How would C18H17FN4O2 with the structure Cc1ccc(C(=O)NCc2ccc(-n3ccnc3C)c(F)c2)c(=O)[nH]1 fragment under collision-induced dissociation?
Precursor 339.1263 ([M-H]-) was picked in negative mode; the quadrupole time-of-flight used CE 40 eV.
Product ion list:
low, up to 5%: 67.020	107.038	230.077	301.107	301.110 | mid, 5 to 30%: 66.036	117.046	136.040	155.061	339.124 | high, over 30%: 108.045	175.068	321.116
